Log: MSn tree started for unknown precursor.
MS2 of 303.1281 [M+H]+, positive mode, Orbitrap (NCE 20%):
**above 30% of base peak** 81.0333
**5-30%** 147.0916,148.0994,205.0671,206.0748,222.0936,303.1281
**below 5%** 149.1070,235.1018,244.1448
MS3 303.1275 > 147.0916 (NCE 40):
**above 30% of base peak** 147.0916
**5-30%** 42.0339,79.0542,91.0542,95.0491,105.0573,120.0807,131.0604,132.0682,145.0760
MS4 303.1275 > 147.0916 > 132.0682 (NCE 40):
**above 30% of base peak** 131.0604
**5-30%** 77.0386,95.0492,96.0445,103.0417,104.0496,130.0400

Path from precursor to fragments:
C15H19N4OS+ -(C6H8N2OS)-> C9H11N2+ -(CH3)-> C8H8N2+
1. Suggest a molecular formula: C15H18N4OS
2. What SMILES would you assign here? CN(C)c1ccc(C=NNC(=S)NCc2ccco2)cc1
